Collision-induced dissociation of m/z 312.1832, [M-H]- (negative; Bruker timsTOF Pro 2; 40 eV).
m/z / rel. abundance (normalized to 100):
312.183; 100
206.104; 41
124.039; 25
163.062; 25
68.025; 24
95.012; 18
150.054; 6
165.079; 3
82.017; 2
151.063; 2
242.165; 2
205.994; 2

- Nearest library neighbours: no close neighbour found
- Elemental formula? C17H23N5O
- Which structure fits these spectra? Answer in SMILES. Cc1ccc(CN2CCC(CNC(=O)c3c[nH]nn3)CC2)cc1
